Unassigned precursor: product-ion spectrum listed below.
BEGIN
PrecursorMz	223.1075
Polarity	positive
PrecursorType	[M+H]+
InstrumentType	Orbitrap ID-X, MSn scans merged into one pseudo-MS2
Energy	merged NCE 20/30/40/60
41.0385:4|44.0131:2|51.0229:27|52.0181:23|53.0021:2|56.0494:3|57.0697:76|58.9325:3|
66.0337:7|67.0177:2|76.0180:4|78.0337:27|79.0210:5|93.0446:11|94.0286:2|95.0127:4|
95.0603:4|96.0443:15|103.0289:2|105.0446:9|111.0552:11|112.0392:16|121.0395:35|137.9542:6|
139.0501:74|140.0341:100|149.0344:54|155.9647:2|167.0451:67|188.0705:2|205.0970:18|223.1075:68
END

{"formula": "C11H14N2O3", "smiles": "CC(C)(C)C(=O)Nc1ccc(C(=O)O)cn1"}
